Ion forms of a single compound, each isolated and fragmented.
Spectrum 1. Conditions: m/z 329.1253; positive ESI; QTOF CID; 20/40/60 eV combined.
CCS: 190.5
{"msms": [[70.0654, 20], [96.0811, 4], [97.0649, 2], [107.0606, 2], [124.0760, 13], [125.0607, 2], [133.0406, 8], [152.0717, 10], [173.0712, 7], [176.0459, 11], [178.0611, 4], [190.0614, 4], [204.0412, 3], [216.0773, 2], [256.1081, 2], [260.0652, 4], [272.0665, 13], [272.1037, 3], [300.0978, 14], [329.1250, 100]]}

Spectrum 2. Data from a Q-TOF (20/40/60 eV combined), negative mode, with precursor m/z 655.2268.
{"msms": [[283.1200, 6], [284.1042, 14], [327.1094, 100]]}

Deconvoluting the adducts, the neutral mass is 328.1180 from 329.1253 as [M+H]+; 328.1170 from 655.2268 as [2M-H]-.
- So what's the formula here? C16H16N4O4
- Assigned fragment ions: from the [2M-H]- precursor, 327.1094 C16H15N4O4-; 284.1042 C15H14N3O3-; 283.1200 C15H15N4O2-
- Molecular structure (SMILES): O=C(Nc1ccc(-c2noc(=O)[nH]2)cc1)C1CC(=O)N(C2CC2)C1
